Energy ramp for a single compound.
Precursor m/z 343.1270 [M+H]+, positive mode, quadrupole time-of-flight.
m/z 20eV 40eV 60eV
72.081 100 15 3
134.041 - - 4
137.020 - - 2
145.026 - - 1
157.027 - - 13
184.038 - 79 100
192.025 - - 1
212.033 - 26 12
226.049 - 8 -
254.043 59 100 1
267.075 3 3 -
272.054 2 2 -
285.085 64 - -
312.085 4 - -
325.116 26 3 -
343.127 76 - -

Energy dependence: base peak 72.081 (C4H10N+) at low CE -> 184.038 (C9H5F3N+) at high CE.
Which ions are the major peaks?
325.116 C16H16F3N2O2+; 285.085 C13H12F3N2O2+; 254.043 C12H7F3NO2+; 212.033 C10H5F3NO+; 184.038 C9H5F3N+; 72.081 C4H10N+
Best-fit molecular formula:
C16H17F3N2O3
Structure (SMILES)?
Cc1oc(-c2cccc(C(F)(F)F)c2)nc1C(=O)N(C)C(C)CO
Any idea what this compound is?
N-(1-hydroxypropan-2-yl)-N,5-dimethyl-2-[3-(trifluoromethyl)phenyl]-1,3-oxazole-4-carboxamide
